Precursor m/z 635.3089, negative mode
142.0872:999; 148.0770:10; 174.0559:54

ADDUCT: [2M-H]-
FORMULA: C17H22N2O4
SMILES: CC(=O)Nc1ccc(CC(=O)N2CC(C(=O)O)CCC2C)cc1
NAME: 1-[2-(4-acetamidophenyl)acetyl]-6-methylpiperidine-3-carboxylic acid
INSTRUMENT: Bruker timsTOF Pro 2
COLLISION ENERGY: 60 eV
CCS: 242.6
